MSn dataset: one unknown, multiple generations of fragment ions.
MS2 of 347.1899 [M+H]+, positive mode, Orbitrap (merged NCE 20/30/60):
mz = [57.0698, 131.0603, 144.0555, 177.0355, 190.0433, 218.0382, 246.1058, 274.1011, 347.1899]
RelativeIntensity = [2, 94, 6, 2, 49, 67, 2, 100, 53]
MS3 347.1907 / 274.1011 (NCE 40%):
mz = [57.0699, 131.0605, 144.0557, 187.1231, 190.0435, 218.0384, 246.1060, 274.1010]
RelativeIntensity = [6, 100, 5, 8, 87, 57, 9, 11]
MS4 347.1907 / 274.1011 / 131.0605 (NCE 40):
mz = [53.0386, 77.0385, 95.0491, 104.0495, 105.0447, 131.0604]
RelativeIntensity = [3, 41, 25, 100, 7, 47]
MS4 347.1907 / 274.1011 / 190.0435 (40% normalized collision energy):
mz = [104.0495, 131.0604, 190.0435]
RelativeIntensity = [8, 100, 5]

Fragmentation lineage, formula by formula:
C18H27N4OS+, minus C4H11N gives C14H16N3OS+, minus C6H9NOS gives C8H7N2+
C18H27N4OS+, minus C4H11N gives C14H16N3OS+, minus C5H8O gives C9H8N3S+
- What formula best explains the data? C18H26N4OS
- Assigned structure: CCCCNc1nc(SCC(=O)NC(C)CC)nc2ccccc12
